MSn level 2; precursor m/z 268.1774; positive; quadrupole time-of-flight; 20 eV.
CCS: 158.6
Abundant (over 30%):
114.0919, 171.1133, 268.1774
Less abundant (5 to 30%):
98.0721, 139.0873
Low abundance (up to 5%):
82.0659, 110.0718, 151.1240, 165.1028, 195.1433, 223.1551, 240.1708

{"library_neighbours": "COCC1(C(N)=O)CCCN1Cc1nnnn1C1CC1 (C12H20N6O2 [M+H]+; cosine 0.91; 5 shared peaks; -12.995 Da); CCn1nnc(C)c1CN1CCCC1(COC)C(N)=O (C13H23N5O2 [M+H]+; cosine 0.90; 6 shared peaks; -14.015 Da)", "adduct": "[M+H]+", "formula": "C12H21N5O2", "fragments": "171.1133 C8H15N2O2+, 114.0919 C6H12NO+, 98.0721 C4H8N3+", "smiles": "CCn1nncc1CN1CCCC1(COC)C(N)=O"}
